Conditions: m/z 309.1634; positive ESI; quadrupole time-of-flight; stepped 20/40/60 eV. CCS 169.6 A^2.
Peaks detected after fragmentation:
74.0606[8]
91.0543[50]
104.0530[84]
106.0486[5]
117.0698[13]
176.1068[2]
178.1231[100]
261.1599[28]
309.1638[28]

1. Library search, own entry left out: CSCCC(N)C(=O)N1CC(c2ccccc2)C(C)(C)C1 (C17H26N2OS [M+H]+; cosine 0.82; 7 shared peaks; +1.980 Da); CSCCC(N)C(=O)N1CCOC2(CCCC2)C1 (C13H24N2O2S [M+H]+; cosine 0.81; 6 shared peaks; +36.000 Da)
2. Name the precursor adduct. [M+H]+
3. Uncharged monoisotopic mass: 308.1558
4. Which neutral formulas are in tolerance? C16H24N2O2S (+0.9 ppm), C15H26ClFO3 (+2.2 ppm), C13H22F6O (-4.4 ppm), C12H24N2O7 (-7.2 ppm); 27 CHNOPSFCl formulas within 10 ppm
5. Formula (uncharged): C16H24N2O2S
6. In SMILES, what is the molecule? CSCCC(N)C(=O)N1CCOC(Cc2ccccc2)C1
